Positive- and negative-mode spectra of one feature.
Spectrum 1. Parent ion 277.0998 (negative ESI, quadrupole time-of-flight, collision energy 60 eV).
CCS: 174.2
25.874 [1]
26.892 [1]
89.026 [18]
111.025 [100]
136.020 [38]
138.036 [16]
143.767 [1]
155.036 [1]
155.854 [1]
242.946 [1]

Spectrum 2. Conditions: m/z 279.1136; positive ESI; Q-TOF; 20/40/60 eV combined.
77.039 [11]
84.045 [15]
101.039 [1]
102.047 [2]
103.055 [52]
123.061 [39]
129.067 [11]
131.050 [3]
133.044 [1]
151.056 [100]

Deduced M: 278.1071 from 277.0998 as [M-H]-; 278.1063 from 279.1136 as [M+H]+.
1. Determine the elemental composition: C14H15FN2O3
2. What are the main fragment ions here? from the [M-H]- precursor, 138.036 C7H5FNO-, 136.020 C7H3FNO-, 111.025 C6H4FO-
3. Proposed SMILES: O=C1CCC(C(=O)NC2CCOc3c(F)cccc32)N1
